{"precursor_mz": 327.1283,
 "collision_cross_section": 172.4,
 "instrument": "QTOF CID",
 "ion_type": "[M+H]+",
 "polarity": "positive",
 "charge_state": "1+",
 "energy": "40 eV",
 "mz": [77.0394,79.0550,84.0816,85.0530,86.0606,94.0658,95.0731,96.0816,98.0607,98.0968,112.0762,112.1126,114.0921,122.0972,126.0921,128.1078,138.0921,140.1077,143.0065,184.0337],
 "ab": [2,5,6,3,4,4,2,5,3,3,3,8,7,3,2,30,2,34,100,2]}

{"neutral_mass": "326.1197", "formula": "C16H20ClFN2O2", "groups": "amide, tertiary amine, benzene ring, morpholine, aryl fluoride, aryl chloride", "smiles": "O=C(Cc1ccc(F)cc1Cl)NCC1CN(C2CC2)CCO1"}
